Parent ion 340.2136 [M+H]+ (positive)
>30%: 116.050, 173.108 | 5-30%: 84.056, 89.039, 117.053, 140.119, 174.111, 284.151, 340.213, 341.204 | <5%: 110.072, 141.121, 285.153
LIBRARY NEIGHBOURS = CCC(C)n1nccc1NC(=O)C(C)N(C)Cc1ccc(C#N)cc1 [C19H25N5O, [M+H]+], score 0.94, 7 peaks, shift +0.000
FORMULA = C19H25N5O
FRAGMENTS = 284.151 C15H18N5O+, 173.108 C11H13N2+, 140.119 C7H14N3+, 116.050 C8H6N+, 89.039 C7H5+, 84.056 C3H6N3+
NAME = N-[1-(butan-2-yl)-1H-pyrazol-5-yl]-2-{[(3-cyanophenyl)methyl](methyl)amino}propanamide
SMILES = CCC(C)n1nccc1NC(=O)C(C)N(C)Cc1cccc(C#N)c1
INSTRUMENT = Bruker timsTOF Pro 2
COLLISION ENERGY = 20/40/60 eV combined
CCS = 178.4
